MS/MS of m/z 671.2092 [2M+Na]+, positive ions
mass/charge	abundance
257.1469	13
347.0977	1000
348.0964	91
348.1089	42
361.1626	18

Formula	C16H15F3N2O2
Instrument	Bruker timsTOF Pro 2
Collision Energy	stepped 20/40/60 eV
